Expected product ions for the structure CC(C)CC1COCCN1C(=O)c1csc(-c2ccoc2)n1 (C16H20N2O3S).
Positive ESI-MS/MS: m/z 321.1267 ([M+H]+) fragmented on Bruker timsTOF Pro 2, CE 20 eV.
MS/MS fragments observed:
TALL [>30%]: 321.127	221.038	177.996 | MEDIUM [5-30%]: 239.049	196.007 | SHORT [<5%]: 251.048
Collision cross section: 174.5
